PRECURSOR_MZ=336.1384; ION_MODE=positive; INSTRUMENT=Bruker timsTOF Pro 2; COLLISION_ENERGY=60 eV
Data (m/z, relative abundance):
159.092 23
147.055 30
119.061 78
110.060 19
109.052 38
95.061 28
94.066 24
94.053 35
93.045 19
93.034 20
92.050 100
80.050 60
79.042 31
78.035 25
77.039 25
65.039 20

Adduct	[M+H]+
Neutral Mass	335.1304
Formula	C16H21N3O3S
Rdbe	8
Smiles	CC(C)c1nc(COc2cccc(N=S3(=O)CCCC3)c2)no1
